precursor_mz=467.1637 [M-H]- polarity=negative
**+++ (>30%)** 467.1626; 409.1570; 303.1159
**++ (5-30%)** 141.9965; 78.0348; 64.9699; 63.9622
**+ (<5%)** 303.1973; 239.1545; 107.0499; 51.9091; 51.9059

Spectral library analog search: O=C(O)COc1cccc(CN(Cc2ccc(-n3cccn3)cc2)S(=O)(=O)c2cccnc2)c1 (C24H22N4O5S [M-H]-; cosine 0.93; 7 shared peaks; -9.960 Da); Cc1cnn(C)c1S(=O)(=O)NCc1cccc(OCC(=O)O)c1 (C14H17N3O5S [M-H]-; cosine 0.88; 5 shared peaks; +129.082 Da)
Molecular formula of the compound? C25H28N2O5S
Chemical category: Benzene and substituted derivatives / Phenoxyacetic acid derivatives
Structure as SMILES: CC(C)(C)c1ccc(CN(Cc2cccc(OCC(=O)O)c2)S(=O)(=O)c2cccnc2)cc1
Name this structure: Evatanepag
Instrument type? Orbitrap ID-X, MSn scans merged into one pseudo-MS2
Energy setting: NCE 20/30/40/60 merged
